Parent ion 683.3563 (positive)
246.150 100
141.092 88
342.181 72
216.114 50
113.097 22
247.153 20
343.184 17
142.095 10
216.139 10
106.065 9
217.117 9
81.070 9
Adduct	[2M+H]+
Neutral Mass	341.1739
Formula	C19H23N3O3
Fragments	342.181 C19H24N3O3+; 246.150 C15H20NO2+; 216.139 C14H18NO+; 141.092 C8H13O2+; 113.097 C7H13O+; 106.065 C7H8N+; 81.070 C6H9+
Groups	amide, methoxy, benzene ring, pyrimidine
Smiles	O(C)CCC1(C(=O)Nc2cccc(Cn3cccnc3=O)c2)CCC1
Instrument	Bruker timsTOF Pro 2
Collision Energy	40 eV
Ccs	263.6
